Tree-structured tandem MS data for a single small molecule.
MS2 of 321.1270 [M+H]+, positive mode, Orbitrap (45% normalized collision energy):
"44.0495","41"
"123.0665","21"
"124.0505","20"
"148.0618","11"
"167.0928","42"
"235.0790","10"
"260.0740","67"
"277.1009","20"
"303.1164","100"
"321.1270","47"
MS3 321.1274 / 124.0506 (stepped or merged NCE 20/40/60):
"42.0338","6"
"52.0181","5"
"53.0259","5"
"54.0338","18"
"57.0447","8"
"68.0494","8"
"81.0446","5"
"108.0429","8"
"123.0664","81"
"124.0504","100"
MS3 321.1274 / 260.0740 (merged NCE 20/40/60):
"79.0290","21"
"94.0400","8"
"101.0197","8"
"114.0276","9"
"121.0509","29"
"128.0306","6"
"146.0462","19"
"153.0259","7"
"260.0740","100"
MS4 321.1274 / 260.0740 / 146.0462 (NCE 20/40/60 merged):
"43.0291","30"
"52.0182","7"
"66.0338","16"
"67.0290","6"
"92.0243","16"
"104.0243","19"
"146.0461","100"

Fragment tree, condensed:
C14H15F2N6O+, minus C2H7NO gives C12H8F2N5+, minus C6H4F2 gives C6H4N5+
State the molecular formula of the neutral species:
C14H14F2N6O
Q: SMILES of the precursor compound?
Cn1ncc2c(NCCO)nc(Nc3ccc(F)c(F)c3)nc21
